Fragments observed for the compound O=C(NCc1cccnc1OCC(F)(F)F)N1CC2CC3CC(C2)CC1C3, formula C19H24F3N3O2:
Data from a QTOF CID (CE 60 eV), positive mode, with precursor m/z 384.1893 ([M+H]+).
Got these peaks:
strong (>30%): 79.0548 [C6H7+] 91.0548 92.0503 93.0706 107.0865 135.1179 152.1446 [C10H18N+] 190.0480 [C8H7F3NO+]
medium (5-30%): 65.0390 67.0546 77.0389 [C6H5+] 81.0703 [C6H9+] 105.0708 110.0408 121.1023 133.1023 142.0478 150.1288 162.0537 [C7H7F3N+] 178.1236
Ion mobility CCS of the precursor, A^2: 186.4
